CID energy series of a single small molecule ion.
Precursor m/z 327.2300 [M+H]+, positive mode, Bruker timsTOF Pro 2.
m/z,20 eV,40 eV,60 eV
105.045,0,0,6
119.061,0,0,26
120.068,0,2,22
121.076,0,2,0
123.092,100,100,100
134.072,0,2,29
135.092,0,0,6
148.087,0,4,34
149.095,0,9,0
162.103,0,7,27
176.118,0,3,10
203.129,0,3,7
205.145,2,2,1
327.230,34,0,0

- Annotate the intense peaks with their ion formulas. 176.118 C10H14N3+, 162.103 C9H12N3+, 148.087 C8H10N3+, 134.072 C7H8N3+, 123.092 C7H11N2+, 120.068 C7H8N2+, 119.061 C7H7N2+
- Elemental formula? C18H26N6
- In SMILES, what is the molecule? Cc1nn(C)c(C)c1CN1CCN(c2ccnc(C3CC3)n2)CC1
